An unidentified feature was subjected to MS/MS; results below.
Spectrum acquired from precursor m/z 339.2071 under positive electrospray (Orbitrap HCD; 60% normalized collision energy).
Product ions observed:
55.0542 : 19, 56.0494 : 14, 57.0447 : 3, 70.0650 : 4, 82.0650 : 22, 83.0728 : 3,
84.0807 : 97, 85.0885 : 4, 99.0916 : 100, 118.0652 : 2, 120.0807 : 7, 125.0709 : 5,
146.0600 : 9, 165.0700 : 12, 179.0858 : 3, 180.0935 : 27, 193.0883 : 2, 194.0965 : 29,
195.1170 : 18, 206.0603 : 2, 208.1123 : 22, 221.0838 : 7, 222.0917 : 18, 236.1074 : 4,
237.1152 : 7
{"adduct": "[M+H]+", "fragments": "194.0965 C14H12N+, 99.0916 C5H11N2+, 84.0807 C5H10N+", "diagnostic_ions": "84.0807 = tetrahydropyridinium (piperidine type)", "formula": "C21H26N2O2", "smiles": "Cc1cccc(C(O)(C(=O)NN2CCCCC2)c2cccc(C)c2)c1"}
